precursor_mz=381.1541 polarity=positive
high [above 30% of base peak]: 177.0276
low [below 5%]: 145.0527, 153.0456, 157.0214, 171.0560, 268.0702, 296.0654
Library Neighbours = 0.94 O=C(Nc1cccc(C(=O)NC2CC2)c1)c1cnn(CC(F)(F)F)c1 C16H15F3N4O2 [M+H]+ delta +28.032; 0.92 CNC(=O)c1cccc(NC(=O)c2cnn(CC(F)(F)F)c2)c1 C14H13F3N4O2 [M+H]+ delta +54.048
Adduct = [M+H]+
Neutral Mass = 380.1460
Formula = C18H19F3N4O2
Fragments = 177.0276 C6H4F3N2O+
Smiles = O=C(Nc1cccc(C(=O)N2CCCCC2)c1)c1cnn(CC(F)(F)F)c1
Name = N-[3-(piperidine-1-carbonyl)phenyl]-1-(2,2,2-trifluoroethyl)-1H-pyrazole-4-carboxamide
Instrument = Bruker timsTOF Pro 2
Collision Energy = 60 eV
Ccs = 193.7
